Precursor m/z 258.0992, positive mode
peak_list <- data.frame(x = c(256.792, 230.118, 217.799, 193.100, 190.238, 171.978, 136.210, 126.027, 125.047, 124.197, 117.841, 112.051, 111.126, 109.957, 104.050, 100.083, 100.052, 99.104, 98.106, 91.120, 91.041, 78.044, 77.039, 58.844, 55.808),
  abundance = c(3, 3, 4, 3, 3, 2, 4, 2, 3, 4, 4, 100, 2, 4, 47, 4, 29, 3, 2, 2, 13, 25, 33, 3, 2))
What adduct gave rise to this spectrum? [M+H]+. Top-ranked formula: C12H11N5O2. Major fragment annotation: 112.051 C4H6N3O+, 100.052 C3H6N3O+, 77.039 C6H5+. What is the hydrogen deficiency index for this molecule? 10. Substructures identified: benzene ring. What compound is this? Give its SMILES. Cn1cnn(Cc2nc(-c3ccccc3)no2)c1=O. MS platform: Bruker timsTOF Pro 2. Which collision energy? 60 eV. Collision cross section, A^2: 154.9.
